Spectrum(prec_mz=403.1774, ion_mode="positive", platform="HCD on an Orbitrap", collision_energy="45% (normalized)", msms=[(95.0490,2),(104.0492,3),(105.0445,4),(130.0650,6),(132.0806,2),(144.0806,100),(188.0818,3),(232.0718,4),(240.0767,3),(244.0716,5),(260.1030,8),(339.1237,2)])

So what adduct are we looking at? [M+H]+. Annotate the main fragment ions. 260.1030 C13H14N3O3+, 244.0716 C12H10N3O3+, 232.0718 C11H10N3O3+, 144.0806 C10H10N+, 130.0650 C9H8N+. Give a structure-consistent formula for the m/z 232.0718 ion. C11H10N3O3+. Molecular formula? C23H22N4O3. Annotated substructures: ester; aniline nitrogen; benzene ring; indole. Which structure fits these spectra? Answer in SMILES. CCOC(=O)c1nn(-c2ccccc2)c(=O)cc1NCCc1c[nH]c2ccccc12.
